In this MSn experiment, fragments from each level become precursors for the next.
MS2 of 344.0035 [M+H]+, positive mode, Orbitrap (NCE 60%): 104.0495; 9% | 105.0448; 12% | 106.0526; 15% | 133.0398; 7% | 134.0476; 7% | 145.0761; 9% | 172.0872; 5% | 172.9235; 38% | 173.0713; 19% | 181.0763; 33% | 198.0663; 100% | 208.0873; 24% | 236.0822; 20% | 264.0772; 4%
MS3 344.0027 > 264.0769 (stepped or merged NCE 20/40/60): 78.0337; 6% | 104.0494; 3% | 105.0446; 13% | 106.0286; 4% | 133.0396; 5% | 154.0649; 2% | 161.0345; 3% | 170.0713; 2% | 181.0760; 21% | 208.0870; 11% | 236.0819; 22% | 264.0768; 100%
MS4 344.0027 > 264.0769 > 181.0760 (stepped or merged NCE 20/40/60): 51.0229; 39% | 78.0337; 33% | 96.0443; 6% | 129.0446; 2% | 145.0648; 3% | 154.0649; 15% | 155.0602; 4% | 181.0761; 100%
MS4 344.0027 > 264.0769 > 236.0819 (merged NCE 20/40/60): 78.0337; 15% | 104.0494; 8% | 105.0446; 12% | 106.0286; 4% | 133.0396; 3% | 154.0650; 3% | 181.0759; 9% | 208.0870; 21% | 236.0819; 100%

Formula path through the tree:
C15H11BrN3O2+ -(BrH)-> C15H10N3O2+ -(CO)-> C14H10N3O+
FORMULA	C15H10BrN3O2
SMILES	O=C(Nc1cnc(-c2ccccc2)nc1)c1ccc(Br)o1
